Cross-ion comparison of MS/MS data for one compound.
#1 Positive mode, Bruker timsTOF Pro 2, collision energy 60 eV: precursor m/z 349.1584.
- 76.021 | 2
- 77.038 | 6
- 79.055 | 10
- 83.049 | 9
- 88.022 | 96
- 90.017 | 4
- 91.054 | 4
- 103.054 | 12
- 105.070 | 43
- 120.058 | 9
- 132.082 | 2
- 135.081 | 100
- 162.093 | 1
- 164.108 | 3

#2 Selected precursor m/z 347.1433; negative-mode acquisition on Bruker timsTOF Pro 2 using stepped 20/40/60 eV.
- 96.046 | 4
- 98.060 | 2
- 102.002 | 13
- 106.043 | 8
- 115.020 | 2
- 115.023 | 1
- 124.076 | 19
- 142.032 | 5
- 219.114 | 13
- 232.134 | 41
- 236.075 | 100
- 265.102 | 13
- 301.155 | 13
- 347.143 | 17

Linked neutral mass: 348.1511 from 349.1584 as [M+H]+; 348.1506 from 347.1433 as [M-H]-
1. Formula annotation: C18H24N2O3S
2. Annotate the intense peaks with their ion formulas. from the [M-H]- precursor, 301.155 C17H21N2O3-; 265.102 C13H17N2O2S-; 236.075 C12H14NO2S-; 219.114 C12H15N2O2-; 124.076 C7H10NO-
3. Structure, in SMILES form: COc1ccc(CCNC(=O)C2CSCN2C(=O)C2CCC2)cc1
